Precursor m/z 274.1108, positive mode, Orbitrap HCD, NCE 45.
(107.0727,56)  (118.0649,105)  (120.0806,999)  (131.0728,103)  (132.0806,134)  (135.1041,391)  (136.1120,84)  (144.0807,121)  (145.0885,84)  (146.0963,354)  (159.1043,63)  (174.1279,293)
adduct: [M+H]+
formula: C12H19NO4S
fragments: 174.1279 C12H16N+; 146.0963 C10H12N+; 135.1041 C9H13N+; 132.0806 C9H10N+; 120.0806 C8H10N+
class: Toluenes
smiles: c1c(C)cccc1N(CC)CC(O)CS(=O)(=O)O
